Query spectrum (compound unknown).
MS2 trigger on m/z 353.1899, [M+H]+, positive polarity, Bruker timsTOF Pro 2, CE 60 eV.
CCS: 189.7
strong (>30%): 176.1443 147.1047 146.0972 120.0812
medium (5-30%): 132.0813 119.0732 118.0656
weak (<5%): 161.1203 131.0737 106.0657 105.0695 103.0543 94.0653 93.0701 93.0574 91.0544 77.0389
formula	C18H28N2O3S
groups	amide, aniline nitrogen, benzene ring
smiles	CCC(C)c1ccc(NC(C)C(=O)N(C)C2CCS(=O)(=O)C2)cc1
